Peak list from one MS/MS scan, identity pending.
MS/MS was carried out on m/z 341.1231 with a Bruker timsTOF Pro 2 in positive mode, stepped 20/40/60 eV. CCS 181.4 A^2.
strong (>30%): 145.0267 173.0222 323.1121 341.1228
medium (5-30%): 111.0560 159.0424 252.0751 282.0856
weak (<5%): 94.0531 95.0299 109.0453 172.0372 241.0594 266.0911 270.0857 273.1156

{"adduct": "[M+H]+", "neutral_mass": "340.1147", "formula": "C15H15F3N4O2", "groups": "amide, benzene ring, pyrazole, trifluoromethyl", "smiles": "CNC(=O)Cn1nc(NC(=O)c2ccc(C(F)(F)F)cc2)cc1C"}
